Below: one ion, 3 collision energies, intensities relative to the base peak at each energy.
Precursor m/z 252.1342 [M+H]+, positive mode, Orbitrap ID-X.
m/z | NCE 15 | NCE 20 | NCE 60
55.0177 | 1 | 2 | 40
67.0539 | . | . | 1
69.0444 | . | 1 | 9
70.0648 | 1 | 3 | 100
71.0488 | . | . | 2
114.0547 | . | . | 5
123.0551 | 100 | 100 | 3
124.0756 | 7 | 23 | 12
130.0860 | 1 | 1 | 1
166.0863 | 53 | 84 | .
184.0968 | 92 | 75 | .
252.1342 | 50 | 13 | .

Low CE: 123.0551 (C6H7N2O+) most intense. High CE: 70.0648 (C4H8N+) most intense.
Question: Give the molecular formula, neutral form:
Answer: C12H17N3O3
Question: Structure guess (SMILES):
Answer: O=C(O)CC1CCCN1C(=O)CCn1cccn1
